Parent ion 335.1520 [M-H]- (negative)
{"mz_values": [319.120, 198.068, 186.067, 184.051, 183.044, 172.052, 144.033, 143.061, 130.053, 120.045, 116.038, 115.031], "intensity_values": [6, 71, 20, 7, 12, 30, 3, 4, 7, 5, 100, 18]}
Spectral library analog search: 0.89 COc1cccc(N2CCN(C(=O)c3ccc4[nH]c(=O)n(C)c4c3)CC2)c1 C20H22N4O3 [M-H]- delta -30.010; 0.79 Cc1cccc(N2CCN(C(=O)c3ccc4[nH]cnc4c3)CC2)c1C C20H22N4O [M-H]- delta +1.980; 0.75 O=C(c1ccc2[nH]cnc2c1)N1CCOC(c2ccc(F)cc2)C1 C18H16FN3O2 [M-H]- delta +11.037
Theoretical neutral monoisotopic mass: 336.1586
Neutral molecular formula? C19H20N4O2
Precursor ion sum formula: C19H19N4O2-
Major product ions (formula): 198.068 C11H8N3O-, 172.052 C9H6N3O-, 116.038 C7H4N2-
Give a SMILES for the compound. c1ccc(N2CCN(C(=O)c3ccc4[nH]cnc4c3)CC2)cc1OC
Instrument: Bruker timsTOF Pro 2
CE: 60 eV
CCS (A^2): 191.9
